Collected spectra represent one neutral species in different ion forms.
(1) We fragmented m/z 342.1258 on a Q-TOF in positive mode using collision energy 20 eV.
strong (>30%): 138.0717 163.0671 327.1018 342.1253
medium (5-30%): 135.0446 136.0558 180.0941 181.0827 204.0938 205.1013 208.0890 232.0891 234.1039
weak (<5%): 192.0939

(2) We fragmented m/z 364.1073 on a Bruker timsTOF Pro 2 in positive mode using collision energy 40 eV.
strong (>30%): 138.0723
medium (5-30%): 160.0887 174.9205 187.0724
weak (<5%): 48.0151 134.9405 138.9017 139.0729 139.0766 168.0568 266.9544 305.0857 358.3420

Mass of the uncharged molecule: 341.1185 from 342.1258 as [M+H]+; 341.1181 from 364.1073 as [M+Na]+.
Question: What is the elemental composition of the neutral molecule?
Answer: C18H16FN3O3
Question: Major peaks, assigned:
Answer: from the [M+Na]+ precursor, 138.0723 C8H9FN+
Question: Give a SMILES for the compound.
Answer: Cc1cc(NCc2noc(C3COc4ccccc4O3)n2)ccc1F
